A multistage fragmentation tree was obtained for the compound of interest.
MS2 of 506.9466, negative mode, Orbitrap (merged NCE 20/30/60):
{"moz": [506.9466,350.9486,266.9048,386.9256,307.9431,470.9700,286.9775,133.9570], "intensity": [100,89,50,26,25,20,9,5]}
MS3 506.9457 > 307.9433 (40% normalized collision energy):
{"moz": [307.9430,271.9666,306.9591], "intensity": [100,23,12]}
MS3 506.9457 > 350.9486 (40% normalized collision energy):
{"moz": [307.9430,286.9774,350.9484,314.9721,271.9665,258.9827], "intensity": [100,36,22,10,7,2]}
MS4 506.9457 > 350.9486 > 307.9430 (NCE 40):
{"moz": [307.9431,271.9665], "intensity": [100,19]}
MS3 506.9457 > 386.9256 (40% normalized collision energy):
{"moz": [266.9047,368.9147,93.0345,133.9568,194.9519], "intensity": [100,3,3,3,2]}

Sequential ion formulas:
C22H11Cl4N2O4- -(C7H4O2)-> C15H7Cl4N2O2-
So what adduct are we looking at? [M-H]-
What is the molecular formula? C22H12Cl4N2O4
Q: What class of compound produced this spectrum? Carbonyl compounds
2D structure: O=C(c1ccccc1O)c1[nH]c(Cl)c(Cl)c1-n1c(C(=O)c2ccccc2O)cc(Cl)c1Cl
What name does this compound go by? Marinopyrrole A
In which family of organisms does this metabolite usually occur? Streptomycetaceae
